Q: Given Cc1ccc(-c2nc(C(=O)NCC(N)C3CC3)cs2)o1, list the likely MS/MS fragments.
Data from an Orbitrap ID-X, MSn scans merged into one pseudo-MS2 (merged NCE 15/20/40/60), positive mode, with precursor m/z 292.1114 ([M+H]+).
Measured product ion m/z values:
ProductMz = 120.0444, 275.0851, 67.0542, 164.0165, 257.0744, 221.0381, 209.0381, 65.0385, 191.0274, 192.0115, 43.0179, 274.1012, 258.0585, 292.1119
Height = 100, 56, 19, 9, 5, 5, 4, 4, 3, 3, 3, 3, 2, 2
label = -, C14H15N2O2S+, C5H7+, C8H6NOS+, C14H13N2OS+, C10H9N2O2S+, C9H9N2O2S+, C5H5+, C9H7N2OS+, C9H6NO2S+, C2H3O+, C14H16N3OS+, C14H12NO2S+, C14H18N3O2S+
